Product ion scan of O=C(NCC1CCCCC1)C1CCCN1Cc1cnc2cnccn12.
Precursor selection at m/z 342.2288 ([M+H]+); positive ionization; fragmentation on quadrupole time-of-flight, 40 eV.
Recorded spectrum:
# Peak m/z	int (%)	label
70.0664	2	C4H8N+
120.0566	2	C6H6N3+
126.1283	11	C8H16N+
132.0562	100	C7H6N3+
223.1814	5	C13H23N2O+
Collision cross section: 192.2
